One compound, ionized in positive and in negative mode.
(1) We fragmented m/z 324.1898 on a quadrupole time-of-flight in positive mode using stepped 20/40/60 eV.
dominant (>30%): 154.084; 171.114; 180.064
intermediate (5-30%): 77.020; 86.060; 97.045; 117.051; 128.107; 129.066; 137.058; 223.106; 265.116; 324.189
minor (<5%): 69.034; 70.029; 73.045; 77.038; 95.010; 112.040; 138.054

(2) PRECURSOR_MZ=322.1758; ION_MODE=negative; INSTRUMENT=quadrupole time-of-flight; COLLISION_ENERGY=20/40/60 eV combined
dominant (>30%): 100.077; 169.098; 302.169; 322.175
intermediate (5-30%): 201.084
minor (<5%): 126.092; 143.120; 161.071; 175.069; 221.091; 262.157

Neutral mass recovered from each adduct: 323.1825 from 324.1898 as [M+H]+; 323.1831 from 322.1758 as [M-H]-.
{"formula": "C14H24F3N3O2", "fragments": "from the [M-H]- precursor, 302.169 C14H22F2N3O2-; 262.157 C14H20N3O2-; 201.084 C9H11F2N2O-; 169.098 C8H13N2O2-; 100.077 C5H10NO-", "smiles": "CC(C)NC(=O)CC(C)NC(=O)N1CCCC(C(F)(F)F)C1"}
